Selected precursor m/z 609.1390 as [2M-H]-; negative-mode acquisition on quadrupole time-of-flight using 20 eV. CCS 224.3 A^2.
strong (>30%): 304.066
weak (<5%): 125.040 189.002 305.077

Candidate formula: C12H16FNO5S. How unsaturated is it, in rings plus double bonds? 5. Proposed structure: O=S(=O)(c1ccc(OC)c(F)c1)N(CCC)CC(=O)O. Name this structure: 2-(N-propyl-3-fluoro-4-methoxybenzenesulfonamido)acetic acid.
